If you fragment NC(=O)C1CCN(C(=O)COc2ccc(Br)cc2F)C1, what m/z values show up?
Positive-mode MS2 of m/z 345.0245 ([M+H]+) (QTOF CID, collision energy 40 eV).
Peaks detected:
M/Z | 70.066 | 82.066 | 83.074 | 86.049 | 96.038 | 98.061 | 110.061 | 111.068 | 112.077 | 114.079 | 124.034 | 138.055 | 156.090 | 172.940 | 202.951 | 272.009
Rel. Int. | 192 | 115 | 336 | 289 | 264 | 126 | 297 | 177 | 780 | 525 | 280 | 323 | 116 | 118 | 999 | 171
